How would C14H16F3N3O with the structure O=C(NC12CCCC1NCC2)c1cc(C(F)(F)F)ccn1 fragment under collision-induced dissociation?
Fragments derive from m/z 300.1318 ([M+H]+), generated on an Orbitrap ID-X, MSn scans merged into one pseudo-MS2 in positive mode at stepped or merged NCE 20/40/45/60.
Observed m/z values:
STRONG (above 30% of base peak):
300.1318 [C14H17F3N3O+]; 110.0964 [C7H12N+]
MEDIUM (5-30%):
81.0698 [C6H9+]; 82.0651 [C5H8N+]; 164.0318; 191.0427 [C7H6F3N2O+]; 93.0698 [C7H9+]; 192.0267; 69.0698 [C5H9+]
WEAK (below 5%):
283.1056 [C14H14F3N2O+]; 67.0542 [C5H7+]; 91.0542 [C7H7+]; 79.0542 [C6H7+]; 55.0542 [C4H7+]; 95.0492 [C6H7O+]; 68.0495 [C4H6N+]; 108.0808 [C7H10N+]
